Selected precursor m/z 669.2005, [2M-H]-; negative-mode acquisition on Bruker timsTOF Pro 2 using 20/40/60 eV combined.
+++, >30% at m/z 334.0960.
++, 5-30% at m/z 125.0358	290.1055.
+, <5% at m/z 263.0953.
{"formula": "C16H18ClN3O3", "fragments": "334.0960 C16H17ClN3O3-; 125.0358 C5H5N2O2-", "rdbe": "9", "smiles": "CC(C)C(NC(=O)c1cc(C(=O)O)nn1C)c1ccc(Cl)cc1"}
